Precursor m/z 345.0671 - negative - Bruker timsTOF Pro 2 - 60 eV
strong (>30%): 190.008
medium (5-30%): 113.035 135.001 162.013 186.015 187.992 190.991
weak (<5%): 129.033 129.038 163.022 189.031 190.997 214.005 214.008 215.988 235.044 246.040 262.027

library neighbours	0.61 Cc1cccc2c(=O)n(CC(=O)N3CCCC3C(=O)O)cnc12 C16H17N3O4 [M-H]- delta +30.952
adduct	[M-H]-
candidate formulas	C15H14N4O4S (+2.3 ppm), C13H16F2N4OS2 (+2.9 ppm), C17H18ClF3S (-7.5 ppm); 110 CHNOPSFCl formulas within 10 ppm
formula	C15H14N4O4S
smiles	CCOC(=O)Nc1nc2ccc(NC(=O)c3cc(C)no3)cc2s1
